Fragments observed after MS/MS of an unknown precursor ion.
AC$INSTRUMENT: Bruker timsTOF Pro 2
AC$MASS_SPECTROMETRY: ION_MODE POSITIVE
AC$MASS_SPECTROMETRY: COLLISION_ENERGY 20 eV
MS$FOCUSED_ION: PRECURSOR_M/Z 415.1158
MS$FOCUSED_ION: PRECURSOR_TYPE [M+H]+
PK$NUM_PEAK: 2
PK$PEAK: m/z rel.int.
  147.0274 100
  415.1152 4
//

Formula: C21H22N2O3S2
Smiles: CS(=O)(=O)c1ccc(C(=O)N2CCN(Cc3csc4ccccc34)CC2)cc1
